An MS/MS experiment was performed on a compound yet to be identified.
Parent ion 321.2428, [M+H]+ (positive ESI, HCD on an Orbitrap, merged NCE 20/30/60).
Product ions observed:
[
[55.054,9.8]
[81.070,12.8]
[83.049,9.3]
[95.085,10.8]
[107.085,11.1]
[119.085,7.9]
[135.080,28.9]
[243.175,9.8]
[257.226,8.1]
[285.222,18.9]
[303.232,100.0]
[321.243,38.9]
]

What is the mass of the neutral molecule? 320.2351
What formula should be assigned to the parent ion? C20H33O3+
Peak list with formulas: 303.232 C20H31O2+; 285.222 C20H29O+; 135.080 C9H11O+; 107.085 C8H11+; 81.070 C6H9+
Which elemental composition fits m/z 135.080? C9H11O+
Neutral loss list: H2O (water) to 303.232; H4O2 (two waters) to 285.222
Based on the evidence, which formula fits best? C20H32O3
Calc. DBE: 5
Name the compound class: Lipids and lipid-like molecules > Prenol lipids > Diterpenoids
Does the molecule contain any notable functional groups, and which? carboxylic acid; ketone
Output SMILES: CC1=CC(=O)CC2C1(C)CCC(C)C2(C)CCC(C)CC(=O)O
Best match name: DITERPENE DERIV 329
